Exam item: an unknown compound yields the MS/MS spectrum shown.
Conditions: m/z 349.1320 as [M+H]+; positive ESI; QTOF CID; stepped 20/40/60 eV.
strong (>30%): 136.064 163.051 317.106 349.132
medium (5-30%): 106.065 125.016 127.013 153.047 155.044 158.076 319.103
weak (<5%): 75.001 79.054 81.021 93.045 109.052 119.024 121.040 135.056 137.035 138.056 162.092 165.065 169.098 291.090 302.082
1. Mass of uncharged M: 348.1241
2. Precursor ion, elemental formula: C18H22ClN2O3+
3. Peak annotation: 317.106 C17H18ClN2O2+, 291.090 C15H16ClN2O2+, 153.047 C9H10Cl+, 136.064 C7H8N2O+, 125.016 C7H6Cl+, 121.040 C6H5N2O+, 119.024 C6H3N2O+, 106.065 C7H8N+
4. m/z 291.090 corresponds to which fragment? C15H16ClN2O2+
5. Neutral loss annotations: CH4O (methanol) to 317.106
6. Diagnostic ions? 125.016 = chlorobenzyl
7. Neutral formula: C18H21ClN2O3
8. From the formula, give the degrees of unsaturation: 9
9. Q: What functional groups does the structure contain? amide, methoxy, benzene ring, pyridine, aryl chloride
10. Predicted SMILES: COCCn1cc(NC(=O)C(C)(C)c2cccc(Cl)c2)ccc1=O
